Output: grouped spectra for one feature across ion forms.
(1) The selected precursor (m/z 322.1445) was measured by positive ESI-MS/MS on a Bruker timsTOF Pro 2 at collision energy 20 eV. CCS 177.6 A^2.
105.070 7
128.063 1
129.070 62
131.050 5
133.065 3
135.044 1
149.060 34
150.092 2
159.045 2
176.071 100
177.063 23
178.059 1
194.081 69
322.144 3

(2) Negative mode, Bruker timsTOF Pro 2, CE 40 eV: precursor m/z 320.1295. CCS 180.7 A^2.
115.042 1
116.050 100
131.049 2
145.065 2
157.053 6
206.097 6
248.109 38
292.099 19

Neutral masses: 321.1372 from 322.1445 as [M+H]+, 321.1368 from 320.1295 as [M-H]-.
Which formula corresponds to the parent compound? C20H19NO3. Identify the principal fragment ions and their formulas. from the [M+H]+ precursor, 194.081 C10H12NO3+, 176.071 C10H10NO2+, 149.060 C9H9O2+, 129.070 C10H9+, 105.070 C8H9+. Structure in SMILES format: O=C(O)c1ccc(CCC(=O)N2C3CCC2c2ccccc23)cc1.
